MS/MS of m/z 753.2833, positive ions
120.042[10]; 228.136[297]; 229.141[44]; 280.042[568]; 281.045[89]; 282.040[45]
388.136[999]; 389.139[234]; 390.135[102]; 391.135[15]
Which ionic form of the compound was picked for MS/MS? [2M+Na]+
Identify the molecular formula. C19H24FNO3S
Structure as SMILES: CC(CC(=O)N1CC2(CCC2)C1C1CC1)S(=O)(=O)c1ccc(F)cc1
Instrument: Bruker timsTOF Pro 2
Energy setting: 60 eV
Collision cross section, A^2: 273.0
